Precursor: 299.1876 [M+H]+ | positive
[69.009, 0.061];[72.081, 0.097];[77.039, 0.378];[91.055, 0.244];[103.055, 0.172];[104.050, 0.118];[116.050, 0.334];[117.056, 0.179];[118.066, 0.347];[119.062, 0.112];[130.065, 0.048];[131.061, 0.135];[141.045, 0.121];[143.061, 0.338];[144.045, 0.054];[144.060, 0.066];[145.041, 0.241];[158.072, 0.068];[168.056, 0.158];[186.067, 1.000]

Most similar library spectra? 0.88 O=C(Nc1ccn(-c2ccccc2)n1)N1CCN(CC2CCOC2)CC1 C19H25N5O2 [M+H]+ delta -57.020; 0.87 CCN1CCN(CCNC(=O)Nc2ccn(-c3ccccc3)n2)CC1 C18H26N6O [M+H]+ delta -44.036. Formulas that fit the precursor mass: C17H22N4O (+3.2 ppm), C13H27FO6 (+3.9 ppm), C10H19FN10 (+8.4 ppm); 16 CHNOPSFCl formulas within 10 ppm. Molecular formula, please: C17H22N4O. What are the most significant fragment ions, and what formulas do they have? 186.067 C10H8N3O+, 143.061 C9H7N2+, 77.039 C6H5+. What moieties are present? urea, benzene ring, pyrrolidine, pyrazole. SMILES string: CC(C)n1nc(-c2ccccc2)cc1NC(=O)N1CCCC1. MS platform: Bruker timsTOF Pro 2. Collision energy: 60 eV. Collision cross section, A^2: 177.7.
